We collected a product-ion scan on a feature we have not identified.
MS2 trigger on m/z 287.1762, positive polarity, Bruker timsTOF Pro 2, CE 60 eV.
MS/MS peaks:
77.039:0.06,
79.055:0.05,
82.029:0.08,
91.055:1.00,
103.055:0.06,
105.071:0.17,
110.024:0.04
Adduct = [M+H]+
Neutral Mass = 286.1681
Precursor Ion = C17H23N2O2+
Formula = C17H22N2O2
Rdbe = 8
Groups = amide; benzene ring
Smiles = CC(C)C(CNC(=O)Cc1ccon1)Cc1ccccc1
